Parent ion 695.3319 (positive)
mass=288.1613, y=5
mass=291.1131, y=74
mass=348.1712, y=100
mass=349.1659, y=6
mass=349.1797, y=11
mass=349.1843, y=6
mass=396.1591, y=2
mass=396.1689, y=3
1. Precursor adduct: [2M+H]+
2. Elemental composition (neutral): C21H21N3O2
3. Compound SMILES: O=C(NC(Cc1ccccc1)C(=O)NC1CC1)c1ccc2cc[nH]c2c1
4. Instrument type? Bruker timsTOF Pro 2
5. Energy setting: 20 eV
6. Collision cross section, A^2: 264.0
